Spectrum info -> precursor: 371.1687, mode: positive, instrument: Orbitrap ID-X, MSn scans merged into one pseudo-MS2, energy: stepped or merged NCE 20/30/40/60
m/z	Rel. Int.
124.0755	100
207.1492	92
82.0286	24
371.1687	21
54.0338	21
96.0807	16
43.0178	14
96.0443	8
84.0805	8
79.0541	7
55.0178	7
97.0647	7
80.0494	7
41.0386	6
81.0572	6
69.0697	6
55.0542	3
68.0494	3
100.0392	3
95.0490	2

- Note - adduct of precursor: [M+H]+
- Assigned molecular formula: C17H21F3N4O2
- Output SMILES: CC(C)c1ocnc1CN1CCC(Oc2nccc(C(F)(F)F)n2)CC1
